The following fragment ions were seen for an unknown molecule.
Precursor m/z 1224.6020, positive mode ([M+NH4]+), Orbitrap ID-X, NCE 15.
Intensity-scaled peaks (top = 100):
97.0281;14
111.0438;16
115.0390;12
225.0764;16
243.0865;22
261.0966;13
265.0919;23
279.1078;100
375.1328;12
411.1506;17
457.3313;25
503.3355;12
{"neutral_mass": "1206.5669", "precursor_ion": "C57H94NO27+", "fragments": "411.1506 C16H27O12+; 279.1078 C11H19O8+; 265.0919 C10H17O8+; 261.0966 C11H17O7+; 243.0865 C11H15O6+; 115.0390 C5H7O3+; 97.0281 C5H5O2+", "formula": "C57H90O27", "rdbe": "13", "groups": "carboxylic acid, ester, alcohol, glycoside", "smiles": "CC1OC(OC2C(OC(=O)C34CCC(C)(C)CC3C3=CCC5C6(C)CC(O)C(OC7OC(CO)C(O)C(O)C7OC7OCC(O)C(O)C7O)C(C)(C(=O)O)C6CCC5(C)C3(C)CC4)OCC(O)C2O)C(O)C(O)C1OC1OCC(O)C(O)C1O"}
